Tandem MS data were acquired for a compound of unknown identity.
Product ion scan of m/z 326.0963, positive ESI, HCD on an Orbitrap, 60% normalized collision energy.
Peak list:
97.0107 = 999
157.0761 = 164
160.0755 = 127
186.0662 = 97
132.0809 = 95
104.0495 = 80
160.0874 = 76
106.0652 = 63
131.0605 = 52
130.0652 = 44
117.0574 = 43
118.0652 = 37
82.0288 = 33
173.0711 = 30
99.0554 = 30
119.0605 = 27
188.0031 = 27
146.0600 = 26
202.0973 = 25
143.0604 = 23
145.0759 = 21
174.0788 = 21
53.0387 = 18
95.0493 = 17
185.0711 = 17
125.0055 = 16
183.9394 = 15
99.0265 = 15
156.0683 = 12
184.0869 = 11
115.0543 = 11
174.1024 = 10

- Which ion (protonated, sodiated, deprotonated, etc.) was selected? [M+H]+
- Calculate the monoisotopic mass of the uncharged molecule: 325.0885
- Precursor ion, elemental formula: C17H16N3O2S+
- Label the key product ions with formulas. 186.0662 C10H8N3O+; 160.0755 C10H10NO+; 132.0809 C9H10N+; 104.0495 C7H6N+; 97.0107 C5H5S+
- Fragment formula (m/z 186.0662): C10H8N3O+
- Which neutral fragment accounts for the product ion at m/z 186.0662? C7H8OS
- Molecular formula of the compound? C17H15N3O2S
- Equivalents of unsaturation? 12
- Moieties: lactam, benzene ring, thiophene
- Suggested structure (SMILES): C1C(c2noc(Cc3cccs3)n2)CC(=O)N1c1ccccc1
